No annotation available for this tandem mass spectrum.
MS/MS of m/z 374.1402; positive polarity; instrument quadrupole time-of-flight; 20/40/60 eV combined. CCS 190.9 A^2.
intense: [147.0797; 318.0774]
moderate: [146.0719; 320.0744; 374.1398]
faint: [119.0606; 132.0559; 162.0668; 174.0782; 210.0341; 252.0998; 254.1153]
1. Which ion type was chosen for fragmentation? [M+H]+
2. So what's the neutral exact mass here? 373.1321
3. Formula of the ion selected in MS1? C16H20N7O2S+
4. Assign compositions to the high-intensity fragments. 318.0774 C12H12N7O2S+, 146.0719 C8H8N3+, 119.0606 C7H7N2+
5. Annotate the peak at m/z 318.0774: C12H12N7O2S+
6. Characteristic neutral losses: C4H8 (butene) to 318.0774
7. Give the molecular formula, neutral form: C16H19N7O2S
8. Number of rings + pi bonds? 11
9. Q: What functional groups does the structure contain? nitrile; sulfonamide; pyridine; pyrazole
10. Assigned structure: Cc1nn(C)c2ncc(S(=O)(=O)Nc3nn(C(C)(C)C)cc3C#N)cc12
